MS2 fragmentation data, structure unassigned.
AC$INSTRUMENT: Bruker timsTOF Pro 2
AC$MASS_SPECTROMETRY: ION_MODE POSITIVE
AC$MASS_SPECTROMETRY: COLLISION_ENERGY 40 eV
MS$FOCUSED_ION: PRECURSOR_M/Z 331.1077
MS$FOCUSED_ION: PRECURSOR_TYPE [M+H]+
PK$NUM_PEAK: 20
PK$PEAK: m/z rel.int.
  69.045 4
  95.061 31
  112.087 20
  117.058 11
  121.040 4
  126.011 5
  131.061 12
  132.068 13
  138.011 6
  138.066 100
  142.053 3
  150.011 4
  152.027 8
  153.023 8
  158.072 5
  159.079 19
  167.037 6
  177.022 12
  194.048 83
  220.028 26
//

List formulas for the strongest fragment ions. 220.028 C10H7ClN3O+; 194.048 C9H9ClN3+; 177.022 C9H6ClN2+; 158.072 C9H8N3+; 138.066 C6H8N3O+; 121.040 C6H5N2O+; 112.087 C5H10N3+; 95.061 C5H7N2+. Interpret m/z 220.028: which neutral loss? C5H9N3. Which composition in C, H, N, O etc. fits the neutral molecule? C15H15ClN6O. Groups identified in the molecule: urea, benzene ring, pyrazole, aryl chloride. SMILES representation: Cc1n[nH]c(C)c1NC(=O)Nc1ccn(-c2ccccc2Cl)n1.
